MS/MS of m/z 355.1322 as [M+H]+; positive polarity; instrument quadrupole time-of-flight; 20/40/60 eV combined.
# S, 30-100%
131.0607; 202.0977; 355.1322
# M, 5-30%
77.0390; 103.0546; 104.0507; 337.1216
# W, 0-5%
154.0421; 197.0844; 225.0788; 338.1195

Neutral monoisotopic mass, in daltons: 354.1247. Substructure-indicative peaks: 77.0390 = phenyl. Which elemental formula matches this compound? C19H19ClN4O. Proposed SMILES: O=C(Cn1ncc2ccccc21)N1CCNCC1c1ccccc1Cl.
